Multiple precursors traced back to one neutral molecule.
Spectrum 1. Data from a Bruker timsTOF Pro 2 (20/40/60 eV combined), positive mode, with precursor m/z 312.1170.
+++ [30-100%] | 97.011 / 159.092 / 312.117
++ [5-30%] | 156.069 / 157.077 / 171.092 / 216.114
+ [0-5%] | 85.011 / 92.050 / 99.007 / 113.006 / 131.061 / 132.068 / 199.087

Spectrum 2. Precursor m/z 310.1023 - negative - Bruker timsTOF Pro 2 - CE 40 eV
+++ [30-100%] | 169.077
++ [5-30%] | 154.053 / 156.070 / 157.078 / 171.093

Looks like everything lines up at 311.1097 from 312.1170 as [M+H]+; 311.1096 from 310.1023 as [M-H]- neutral.
Neutral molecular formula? C17H17N3OS
What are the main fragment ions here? from the [M+H]+ precursor, 216.114 C12H14N3O+, 171.092 C11H11N2+, 159.092 C10H11N2+, 157.077 C10H9N2+, 97.011 C5H5S+
Translate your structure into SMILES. O=C(Cn1c(C2CC2)nc2ccccc21)NCc1ccsc1
